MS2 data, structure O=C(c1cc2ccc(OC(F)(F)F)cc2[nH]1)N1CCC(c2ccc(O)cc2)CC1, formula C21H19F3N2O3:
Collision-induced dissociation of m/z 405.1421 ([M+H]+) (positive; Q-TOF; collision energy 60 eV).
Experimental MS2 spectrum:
mz:
107.0501 173.0218 228.0276 200.0325 133.0653 105.0707 146.0732 119.0498
Int.:
100 78 44 30 17 13 13 8
ion:
- - [C10H5F3NO2+] [C9H5F3NO+] [C9H9O+] - - -
CCS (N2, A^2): 202.3
